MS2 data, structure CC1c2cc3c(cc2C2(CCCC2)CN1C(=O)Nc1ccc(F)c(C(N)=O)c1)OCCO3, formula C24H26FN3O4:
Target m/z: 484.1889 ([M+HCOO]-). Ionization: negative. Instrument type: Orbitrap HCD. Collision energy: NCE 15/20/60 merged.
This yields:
+++ above 30% of base peak: 438.1838 [C24H25FN3O4-]. ++ 5-30%: 153.0463 159.0194 [C8H3N2O2-] 41.9981 [CNO-] 136.0199 [C7H3FNO-] 179.0256 242.1180 [C15H16NO2-] 230.1179 [C14H16NO2-].
